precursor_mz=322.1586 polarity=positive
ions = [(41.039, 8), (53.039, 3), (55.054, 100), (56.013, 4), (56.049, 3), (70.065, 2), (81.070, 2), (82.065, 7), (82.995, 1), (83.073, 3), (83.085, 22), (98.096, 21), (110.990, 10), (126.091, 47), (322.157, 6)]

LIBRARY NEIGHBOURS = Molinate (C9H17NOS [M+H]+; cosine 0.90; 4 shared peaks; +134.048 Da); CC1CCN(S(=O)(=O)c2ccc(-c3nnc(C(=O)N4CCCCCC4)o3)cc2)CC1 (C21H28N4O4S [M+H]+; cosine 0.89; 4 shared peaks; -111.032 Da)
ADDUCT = [M+H]+
FORMULA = C16H23N3O2S
SMILES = O=C(c1cccs1)N1CCN(C(=O)N2CCCCCC2)CC1
NAME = 1-{[4-(2-thienylcarbonyl)-1-piperazinyl]carbonyl}azepane
INSTRUMENT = Orbitrap ID-X, MSn scans merged into one pseudo-MS2
COLLISION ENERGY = merged NCE 20/30/40/60
